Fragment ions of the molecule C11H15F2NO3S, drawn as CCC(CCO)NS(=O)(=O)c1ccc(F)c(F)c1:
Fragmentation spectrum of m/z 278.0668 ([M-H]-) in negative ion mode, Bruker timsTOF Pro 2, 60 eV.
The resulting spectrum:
pico 113.020 intens. 1000, pico 93.013 intens. 434, pico 128.032 intens. 377, pico 129.016 intens. 157, pico 88.018 intens. 140, pico 73.007 intens. 110, pico 79.980 intens. 102, pico 191.993 intens. 96, pico 89.002 intens. 86, pico 77.965 intens. 77, pico 108.025 intens. 49, pico 78.973 intens. 34, pico 176.983 intens. 30, pico 83.050 intens. 22
